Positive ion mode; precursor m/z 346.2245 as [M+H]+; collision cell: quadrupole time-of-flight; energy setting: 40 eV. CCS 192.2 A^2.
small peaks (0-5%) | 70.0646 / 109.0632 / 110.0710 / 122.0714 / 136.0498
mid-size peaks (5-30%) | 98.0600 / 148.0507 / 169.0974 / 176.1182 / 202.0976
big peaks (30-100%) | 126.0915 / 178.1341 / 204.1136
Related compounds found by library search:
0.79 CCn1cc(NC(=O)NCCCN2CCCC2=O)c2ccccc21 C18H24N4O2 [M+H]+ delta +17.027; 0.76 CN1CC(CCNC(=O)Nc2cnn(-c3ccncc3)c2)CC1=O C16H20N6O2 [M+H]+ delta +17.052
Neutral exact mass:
345.2165
Best-fit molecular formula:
C18H27N5O2
Formula, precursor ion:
C18H28N5O2+
Notes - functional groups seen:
lactam; urea; pyridine; piperidine
Structure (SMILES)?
O=C(NCCCN1CCCC1=O)Nc1ccc(N2CCCCC2)nc1
